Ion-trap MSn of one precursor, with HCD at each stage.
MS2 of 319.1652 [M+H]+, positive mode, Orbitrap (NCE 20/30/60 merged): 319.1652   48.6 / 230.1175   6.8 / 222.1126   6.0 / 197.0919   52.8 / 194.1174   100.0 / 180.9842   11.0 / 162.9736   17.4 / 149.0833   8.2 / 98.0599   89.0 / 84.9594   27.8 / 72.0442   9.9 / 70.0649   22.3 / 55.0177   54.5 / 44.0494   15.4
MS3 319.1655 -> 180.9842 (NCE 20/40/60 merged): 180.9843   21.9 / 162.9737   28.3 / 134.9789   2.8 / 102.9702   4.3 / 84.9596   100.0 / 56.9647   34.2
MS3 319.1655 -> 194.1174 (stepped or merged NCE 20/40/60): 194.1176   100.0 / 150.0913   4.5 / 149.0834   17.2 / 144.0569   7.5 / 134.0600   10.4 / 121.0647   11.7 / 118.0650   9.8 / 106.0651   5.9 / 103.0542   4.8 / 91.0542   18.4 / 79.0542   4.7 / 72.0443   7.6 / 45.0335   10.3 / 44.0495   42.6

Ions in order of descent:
C17H23N2O4+ -(C6H7NO2)-> C11H16NO2+
Suggest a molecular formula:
C17H22N2O4
SMILES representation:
COc1cccc(C2CN(C(=O)C3CCCC(=O)N3)CCO2)c1
